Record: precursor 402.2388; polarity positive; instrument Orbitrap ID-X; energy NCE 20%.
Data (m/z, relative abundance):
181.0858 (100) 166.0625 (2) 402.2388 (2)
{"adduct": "[M+H]+", "formula": "C22H31N3O4", "fragments": "181.0858 C10H13O3+", "rdbe": "9", "smiles": "COc1ccc(CN2CCN(C(=O)Cn3c(C)ccc3C)CC2)c(OC)c1OC", "name": "2-(2,5-dimethyl-1H-pyrrol-1-yl)-1-[4-(2,3,4-trimethoxybenzyl)piperazin-1-yl]ethanone"}
